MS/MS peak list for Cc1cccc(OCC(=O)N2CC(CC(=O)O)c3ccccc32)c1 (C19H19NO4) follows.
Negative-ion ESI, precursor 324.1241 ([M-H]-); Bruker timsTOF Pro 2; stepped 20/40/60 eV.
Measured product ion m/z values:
92.026 (3), 106.042 (3), 107.050 (100), 116.050 (11), 130.066 (9), 132.081 (8), 133.065 (4), 147.045 (3), 176.072 (17), 222.129 (18), 280.135 (32), 324.124 (81)
Ion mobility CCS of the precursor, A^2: 180.8
